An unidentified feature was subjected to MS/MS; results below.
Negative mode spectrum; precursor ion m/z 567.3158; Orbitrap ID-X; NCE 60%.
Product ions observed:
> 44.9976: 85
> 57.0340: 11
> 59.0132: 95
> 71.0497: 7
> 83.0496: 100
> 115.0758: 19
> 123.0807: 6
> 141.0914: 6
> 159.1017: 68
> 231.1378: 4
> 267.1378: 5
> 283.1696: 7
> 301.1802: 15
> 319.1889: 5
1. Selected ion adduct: [M+HCOO]-
2. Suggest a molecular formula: C29H46O8
3. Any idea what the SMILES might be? CC(=O)OC1CC2C(=O)C=C3C(CCC4(C)C(C(C)(O)C(O)CCC(C)(C)O)CCC34O)C2(C)CC1O
4. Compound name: 3-O-Acetyl-20-hydroxyecdysone
